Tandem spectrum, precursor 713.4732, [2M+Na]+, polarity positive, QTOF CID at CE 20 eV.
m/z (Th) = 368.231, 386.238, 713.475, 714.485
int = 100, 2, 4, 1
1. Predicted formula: C20H31N3O2
2. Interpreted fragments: 368.231 C20H31N3NaO2+
